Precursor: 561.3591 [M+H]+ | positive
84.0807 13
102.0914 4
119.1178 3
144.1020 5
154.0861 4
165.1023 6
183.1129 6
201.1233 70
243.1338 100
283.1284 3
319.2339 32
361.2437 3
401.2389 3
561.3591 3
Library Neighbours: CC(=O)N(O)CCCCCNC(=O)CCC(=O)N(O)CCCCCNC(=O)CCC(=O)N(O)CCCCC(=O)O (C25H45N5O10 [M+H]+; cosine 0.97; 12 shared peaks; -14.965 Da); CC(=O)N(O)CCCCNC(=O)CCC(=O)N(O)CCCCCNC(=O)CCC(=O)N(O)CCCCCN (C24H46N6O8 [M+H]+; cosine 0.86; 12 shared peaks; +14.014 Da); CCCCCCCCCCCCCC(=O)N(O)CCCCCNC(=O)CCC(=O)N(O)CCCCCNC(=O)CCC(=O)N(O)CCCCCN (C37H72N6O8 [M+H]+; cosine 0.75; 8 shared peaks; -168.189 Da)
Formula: C25H48N6O8
Fragments: 319.2339 C14H31N4O4+; 243.1338 C11H19N2O4+; 201.1233 C9H17N2O3+; 183.1129 C9H15N2O2+; 84.0807 C5H10N+
Class: Carboxylic acid derivatives
Np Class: Fatty acids > Fatty amides
Groups: amide; primary amine
Smiles: CC(=O)N(O)CCCCCNC(=O)CCC(=O)N(O)CCCCCNC(=O)CCC(=O)N(O)CCCCCN
Name: deferoxamine
Reported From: Streptomyces coelicolor, Streptomyces albidoflavus, Streptomyces pilosus and others
Instrument: Orbitrap ID-X
Collision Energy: 30% (normalized)
